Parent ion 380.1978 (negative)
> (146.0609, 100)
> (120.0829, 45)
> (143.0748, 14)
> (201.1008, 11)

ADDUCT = [M-H]-
FORMULA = C22H27N3O3
GROUPS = carboxylic acid, amide, tertiary amine, benzene ring, piperazine
SMILES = Cc1cccc(C)c1NC(=O)CN1CCN(Cc2cccc(C(=O)O)c2)CC1
INSTRUMENT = Bruker timsTOF Pro 2
COLLISION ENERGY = 60 eV
CCS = 218.1
